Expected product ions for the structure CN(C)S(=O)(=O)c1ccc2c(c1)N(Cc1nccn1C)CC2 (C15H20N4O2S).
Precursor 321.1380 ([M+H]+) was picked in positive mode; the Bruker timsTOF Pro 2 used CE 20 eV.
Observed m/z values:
s (>30%) at m/z 95.061 [C5H7N2+],276.081 [C13H14N3O2S+].
m (5-30%) at m/z 212.119 [C13H14N3+],239.086 [C11H15N2O2S+],321.139 [C15H21N4O2S+].
Collision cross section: 175.5
